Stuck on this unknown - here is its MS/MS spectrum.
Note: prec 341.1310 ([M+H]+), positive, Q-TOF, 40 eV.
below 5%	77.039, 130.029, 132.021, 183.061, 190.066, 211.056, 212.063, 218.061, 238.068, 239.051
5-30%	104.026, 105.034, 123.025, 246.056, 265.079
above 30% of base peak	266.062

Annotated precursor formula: C19H18FN2O3+. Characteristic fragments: 105.034 = benzoyl. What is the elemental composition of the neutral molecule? C19H17FN2O3. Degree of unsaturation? 12. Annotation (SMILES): CC(CO)NC(=O)c1ccccc1-c1ncc(-c2ccccc2F)o1.
